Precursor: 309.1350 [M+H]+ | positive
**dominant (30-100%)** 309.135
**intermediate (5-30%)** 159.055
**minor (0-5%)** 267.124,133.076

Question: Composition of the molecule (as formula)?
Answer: C17H16N4O2
Question: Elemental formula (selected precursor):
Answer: C17H17N4O2+
Question: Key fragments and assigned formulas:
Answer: 159.055 C9H7N2O+; 133.076 C8H9N2+
Question: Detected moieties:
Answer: amide, benzene ring, imidazole
Question: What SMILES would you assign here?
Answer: c1cc(NC(=O)c2cccc3ncn(C)c23)ccc1NC(C)=O
Question: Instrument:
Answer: Orbitrap ID-X
Question: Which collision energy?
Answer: NCE 20%
